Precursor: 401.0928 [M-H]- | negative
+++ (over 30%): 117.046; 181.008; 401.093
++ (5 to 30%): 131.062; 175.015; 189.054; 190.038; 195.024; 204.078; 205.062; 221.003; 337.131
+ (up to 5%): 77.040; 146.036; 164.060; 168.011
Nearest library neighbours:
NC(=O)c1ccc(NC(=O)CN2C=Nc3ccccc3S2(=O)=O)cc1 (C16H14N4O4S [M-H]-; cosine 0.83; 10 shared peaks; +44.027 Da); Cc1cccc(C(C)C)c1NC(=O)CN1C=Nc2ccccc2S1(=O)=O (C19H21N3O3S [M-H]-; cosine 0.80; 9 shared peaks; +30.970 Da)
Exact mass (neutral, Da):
402.0998
Possible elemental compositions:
C24H16F2N2S (-0.4 ppm), C18H18N4O5S (+0.7 ppm), C11H21ClF5N4O2P (-2.5 ppm), C19H11FN8O2 (+2.9 ppm), C21H14N4O5 (+9.1 ppm); 207 CHNOPSFCl formulas within 10 ppm
MolecularFormula:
C18H18N4O5S
Product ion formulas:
205.062 C10H9N2O3-; 181.008 C7H5N2O2S-; 117.046 C7H5N2-
Structural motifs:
amide; methoxy; sulfonamide; benzene ring
Structure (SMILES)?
C1=Nc2ccccc2S(=O)(=O)N1CC(=O)Nc1cc(NC(C)=O)ccc1OC
Instrument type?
Bruker timsTOF Pro 2
Collision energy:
stepped 20/40/60 eV
CCS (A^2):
194.0
